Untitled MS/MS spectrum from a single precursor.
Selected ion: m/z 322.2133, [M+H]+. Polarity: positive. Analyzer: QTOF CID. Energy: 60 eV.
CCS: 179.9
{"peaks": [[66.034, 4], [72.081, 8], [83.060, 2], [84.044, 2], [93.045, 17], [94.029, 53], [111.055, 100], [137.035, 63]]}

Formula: C17H27N3O3
Rdbe: 6
Smiles: CC(C)(O)CNC(=O)Nc1ncccc1OCC1CCCCC1
